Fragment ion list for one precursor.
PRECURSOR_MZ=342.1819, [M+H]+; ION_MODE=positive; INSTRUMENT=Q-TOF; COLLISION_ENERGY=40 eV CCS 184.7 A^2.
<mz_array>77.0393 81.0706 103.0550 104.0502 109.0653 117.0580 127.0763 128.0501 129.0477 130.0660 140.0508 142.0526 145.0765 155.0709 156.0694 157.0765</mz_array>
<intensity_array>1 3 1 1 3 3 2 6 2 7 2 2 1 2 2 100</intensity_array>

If [M+H]+ is correct, the neutral compound is 342.1819 - 1.0073 = 341.1746 Da.
Only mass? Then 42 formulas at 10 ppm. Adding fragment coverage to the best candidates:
C19H23N3O3 +2.0 ppm, 97%
C13H24N7O2P +5.0 ppm, 95%
C17H20FN7 -5.3 ppm, 94%
C12H20FN9O2 +6.5 ppm, 97%
C14H21F2N7O -8.6 ppm, 95%
Candidate C19H23N3O3 preferred (+2.0 ppm, RDBE 10); candidates such as C12H20FN9O2 achieve the same coverage only with more heteroatom kinds.
Subformula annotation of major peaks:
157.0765 C10H9N2+, loss of C9H15NO3
128.0501 C9H6N+, loss of C10H18N2O3
109.0653 C7H9O+, loss of C12H15N3O2
81.0706 C6H9+, loss of C13H15N3O3
Final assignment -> 3-{methyl[(1-phenyl-1H-pyrazol-4-yl)methyl]carbamoyl}cyclohexane-1-carboxylic acid, C19H23N3O3, CN(Cc1cnn(-c2ccccc2)c1)C(=O)C1CCCC(C(=O)O)C1
